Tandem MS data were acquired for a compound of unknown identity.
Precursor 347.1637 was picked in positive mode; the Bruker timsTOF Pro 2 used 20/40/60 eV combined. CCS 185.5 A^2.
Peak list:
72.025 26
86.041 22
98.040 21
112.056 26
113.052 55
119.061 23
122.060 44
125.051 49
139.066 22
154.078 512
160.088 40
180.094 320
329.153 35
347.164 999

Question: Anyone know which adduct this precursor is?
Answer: [M+H]+
Question: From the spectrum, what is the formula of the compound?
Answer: C16H19FN6O2
Question: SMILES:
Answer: Cc1noc(C2CC(=O)N(C3CN(c4nc(C)nc(C)c4F)C3)C2)n1
